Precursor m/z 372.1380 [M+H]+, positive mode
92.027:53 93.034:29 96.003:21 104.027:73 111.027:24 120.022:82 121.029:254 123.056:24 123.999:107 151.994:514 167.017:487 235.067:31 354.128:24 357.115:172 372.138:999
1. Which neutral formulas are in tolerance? C17H15F2N7O (+0.3 ppm), C19H21N3O3S (+1.0 ppm), C16H17N7O4 (-9.4 ppm), C15H25Cl2F2N3O (-9.6 ppm); 92 CHNOPSFCl formulas within 10 ppm
2. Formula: C19H21N3O3S
3. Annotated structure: CS(=O)c1ccc(C(=O)N2CCC(NC(=O)c3ccncc3)CC2)cc1
4. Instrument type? Bruker timsTOF Pro 2
5. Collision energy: 20/40/60 eV combined
6. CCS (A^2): 176.7
